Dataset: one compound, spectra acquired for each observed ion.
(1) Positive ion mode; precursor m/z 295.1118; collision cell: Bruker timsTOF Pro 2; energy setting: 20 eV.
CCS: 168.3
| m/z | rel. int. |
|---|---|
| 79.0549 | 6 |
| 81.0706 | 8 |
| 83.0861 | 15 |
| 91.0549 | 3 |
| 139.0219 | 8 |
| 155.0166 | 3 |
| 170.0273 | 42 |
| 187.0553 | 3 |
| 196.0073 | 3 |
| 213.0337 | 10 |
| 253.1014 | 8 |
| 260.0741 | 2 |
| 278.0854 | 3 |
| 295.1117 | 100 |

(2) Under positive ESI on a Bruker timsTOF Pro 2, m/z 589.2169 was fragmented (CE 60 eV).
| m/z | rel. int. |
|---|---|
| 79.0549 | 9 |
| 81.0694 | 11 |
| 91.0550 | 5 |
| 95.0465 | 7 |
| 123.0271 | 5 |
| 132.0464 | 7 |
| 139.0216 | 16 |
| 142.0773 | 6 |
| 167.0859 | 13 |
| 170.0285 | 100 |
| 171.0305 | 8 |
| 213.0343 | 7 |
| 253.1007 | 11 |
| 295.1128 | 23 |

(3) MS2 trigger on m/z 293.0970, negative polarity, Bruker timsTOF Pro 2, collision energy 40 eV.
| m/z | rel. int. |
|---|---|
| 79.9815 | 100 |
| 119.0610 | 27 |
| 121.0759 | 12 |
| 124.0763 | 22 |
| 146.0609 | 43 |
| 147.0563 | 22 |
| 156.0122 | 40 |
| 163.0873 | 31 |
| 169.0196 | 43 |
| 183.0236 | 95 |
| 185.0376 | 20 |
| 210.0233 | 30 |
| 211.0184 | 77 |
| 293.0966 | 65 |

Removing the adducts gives 294.1045 from 295.1118 as [M+H]+; 294.1048 from 589.2169 as [2M+H]+; 294.1043 from 293.0970 as [M-H]-.
Question: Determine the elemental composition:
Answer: C14H18N2O3S
Question: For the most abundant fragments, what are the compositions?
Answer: from the [2M+H]+ precursor, 253.1007 C12H17N2O2S+; 170.0285 C7H8NO2S+; 139.0216 C7H7OS+; 81.0694 C6H9+; 79.0549 C6H7+
Question: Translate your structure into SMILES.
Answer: NS(=O)(=O)c1cccc(CNC(=O)CC2C=CCC2)c1
